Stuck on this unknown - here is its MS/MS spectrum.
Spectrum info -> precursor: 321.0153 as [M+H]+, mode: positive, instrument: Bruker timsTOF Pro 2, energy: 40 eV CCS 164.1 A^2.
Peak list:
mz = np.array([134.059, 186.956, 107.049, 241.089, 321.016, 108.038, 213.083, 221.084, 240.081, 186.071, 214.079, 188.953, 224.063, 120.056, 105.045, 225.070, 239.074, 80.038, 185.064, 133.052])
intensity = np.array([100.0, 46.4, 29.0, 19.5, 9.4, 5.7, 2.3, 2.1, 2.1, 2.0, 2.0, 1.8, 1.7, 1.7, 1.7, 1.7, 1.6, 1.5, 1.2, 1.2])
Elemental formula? C13H10BrFN4. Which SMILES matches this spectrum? Fc1cccc(CNc2cnc3[nH]ncc3c2)c1Br.
